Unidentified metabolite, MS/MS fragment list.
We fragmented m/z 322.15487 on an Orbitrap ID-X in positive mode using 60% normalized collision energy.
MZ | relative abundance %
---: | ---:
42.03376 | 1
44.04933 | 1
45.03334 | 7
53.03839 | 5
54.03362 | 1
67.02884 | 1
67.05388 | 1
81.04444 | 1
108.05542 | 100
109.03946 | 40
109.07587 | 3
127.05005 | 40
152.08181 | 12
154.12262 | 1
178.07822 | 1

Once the [M+H]+ adduct is accounted for, M = 322.15487 - 1.0073 = 321.1476 Da.
18 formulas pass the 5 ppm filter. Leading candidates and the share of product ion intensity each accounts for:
C19H19N3O2 -0.4 ppm, 100%
C9H17F2N9O2 +0.8 ppm, 100%
C11H23N5O4S +1.6 ppm, 100%
C16H20FN3O3 -4.0 ppm, 100%
Tied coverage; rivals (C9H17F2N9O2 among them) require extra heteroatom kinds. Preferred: C19H19N3O2, -0.4 ppm, RDBE 12.
MS2 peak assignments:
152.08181 C7H10N3O+, loss of C12H10O
109.03946 C5H5N2O+, loss of C14H15NO
108.05542 C5H6N3+, loss of C14H14O2
45.03334 C2H5O+, loss of C17H15N3O
Result: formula C19H19N3O2, SMILES Cc1cc(C(=O)NCCOc2ccccc2-c2ccccc2)n[nH]1
